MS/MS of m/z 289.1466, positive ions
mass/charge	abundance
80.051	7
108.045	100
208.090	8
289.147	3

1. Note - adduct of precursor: [M+H]+
2. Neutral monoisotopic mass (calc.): 288.1386
3. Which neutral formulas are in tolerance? C15H17FN4O (+2.4 ppm), C15H20N4S (-5.4 ppm), C18H16N4 (+6.3 ppm), C10H23F2N2O3P (-7.3 ppm); 23 CHNOPSFCl formulas within 10 ppm
4. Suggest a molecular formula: C15H17FN4O
5. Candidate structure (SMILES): Cn1cccc1C(=O)N1CCN(c2ccc(F)cn2)CC1
6. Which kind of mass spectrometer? Bruker timsTOF Pro 2
7. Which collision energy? stepped 20/40/60 eV
8. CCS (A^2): 161.1
